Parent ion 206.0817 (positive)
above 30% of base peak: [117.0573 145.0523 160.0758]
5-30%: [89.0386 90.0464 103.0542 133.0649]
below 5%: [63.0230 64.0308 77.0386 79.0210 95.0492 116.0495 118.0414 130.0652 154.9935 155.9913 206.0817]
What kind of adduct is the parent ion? [M+H]+. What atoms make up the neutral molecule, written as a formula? C11H11NO3. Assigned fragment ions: 160.0758 C10H10NO+, 145.0523 C9H7NO+, 117.0573 C8H7N+. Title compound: 5-Methoxyindole-3-acetic acid. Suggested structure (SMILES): c12cc(OC)ccc1[nH]cc2CC(=O)O. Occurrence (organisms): Solanum lycopersicum. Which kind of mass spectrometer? Orbitrap ID-X, MSn scans merged into one pseudo-MS2. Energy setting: stepped or merged NCE 20/30/40/60.
